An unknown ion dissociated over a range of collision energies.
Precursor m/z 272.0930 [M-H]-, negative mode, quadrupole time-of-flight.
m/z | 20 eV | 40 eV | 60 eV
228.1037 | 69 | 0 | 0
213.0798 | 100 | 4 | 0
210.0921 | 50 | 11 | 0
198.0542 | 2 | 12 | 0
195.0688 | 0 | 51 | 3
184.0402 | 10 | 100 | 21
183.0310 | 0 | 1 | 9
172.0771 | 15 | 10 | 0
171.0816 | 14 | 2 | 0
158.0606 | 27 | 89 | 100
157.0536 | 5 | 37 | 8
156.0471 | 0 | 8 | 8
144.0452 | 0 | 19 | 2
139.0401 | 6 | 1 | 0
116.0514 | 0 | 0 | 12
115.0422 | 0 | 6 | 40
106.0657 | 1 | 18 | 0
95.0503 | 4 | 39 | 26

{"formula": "C15H15NO4", "smiles": "CCc1ccc(C(=O)N(C)c2ccccc2C(=O)O)o1"}
